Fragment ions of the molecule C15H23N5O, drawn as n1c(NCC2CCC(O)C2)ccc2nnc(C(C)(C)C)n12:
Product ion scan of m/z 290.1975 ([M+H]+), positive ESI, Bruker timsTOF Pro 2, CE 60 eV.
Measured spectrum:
-----
77.038 31 C6H5+
79.029 17
79.054 51 C6H7+
81.045 16
81.070 42 C6H9+
93.045 17
94.040 16
121.051 100 C5H5N4+
136.062 76 C5H6N5+
147.066 13
148.062 65 C6H6N5+
161.083 68 C8H9N4+
162.081 25
174.077 22 C8H8N5+
176.094 31 C8H10N5+
188.094 36 C9H10N5+
234.136 12 C11H16N5O+
260.152 33 C13H18N5O+
274.166 70 C14H20N5O+
-----
CCS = 173.2
